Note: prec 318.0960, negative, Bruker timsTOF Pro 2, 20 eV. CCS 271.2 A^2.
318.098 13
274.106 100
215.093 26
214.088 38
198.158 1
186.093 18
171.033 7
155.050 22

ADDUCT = [M-H]-
FORMULA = C14H16F3NO4
FRAGMENTS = 274.106 C13H15F3NO2-, 215.093 C11H12F3N-, 214.088 C13H12NO2-, 171.033 C7H6FNO3-
SMILES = O=C(c1occc1C(C)C)N1CCC(C(=O)O)(C(F)(F)F)C1
